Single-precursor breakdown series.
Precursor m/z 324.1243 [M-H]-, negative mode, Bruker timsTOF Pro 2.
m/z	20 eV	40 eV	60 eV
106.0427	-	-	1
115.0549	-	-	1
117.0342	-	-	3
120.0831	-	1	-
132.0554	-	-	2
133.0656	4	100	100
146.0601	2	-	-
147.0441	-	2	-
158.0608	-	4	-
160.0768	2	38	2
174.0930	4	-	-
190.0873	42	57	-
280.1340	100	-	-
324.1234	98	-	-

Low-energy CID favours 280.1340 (C18H18NO2-), whereas high-energy CID favours 133.0656 (C9H9O-).
Question: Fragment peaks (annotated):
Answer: 280.1340 C18H18NO2-; 190.0873 C11H12NO2-; 160.0768 C10H10NO-; 133.0656 C9H9O-
Question: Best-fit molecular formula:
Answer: C19H19NO4
Question: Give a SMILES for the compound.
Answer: CN(Cc1ccc(C(=O)O)cc1)C(=O)C1COc2ccccc2C1
